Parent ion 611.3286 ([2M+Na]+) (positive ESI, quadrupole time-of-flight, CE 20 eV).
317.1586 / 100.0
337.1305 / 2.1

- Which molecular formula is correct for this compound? C14H22N4O3
- Formula, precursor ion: C28H44N8NaO6+
- Peak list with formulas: 317.1586 C14H22N4NaO3+
